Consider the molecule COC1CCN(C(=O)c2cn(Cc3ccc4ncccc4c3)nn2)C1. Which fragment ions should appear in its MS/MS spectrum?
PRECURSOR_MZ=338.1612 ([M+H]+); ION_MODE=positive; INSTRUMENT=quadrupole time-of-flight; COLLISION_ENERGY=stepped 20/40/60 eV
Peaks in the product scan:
strong (>30%): 142.066
medium (5-30%): 115.055 141.058 209.072 211.086 338.161
weak (<5%): 100.040 116.051 128.071 154.066 181.076 310.155
CCS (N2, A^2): 183.4
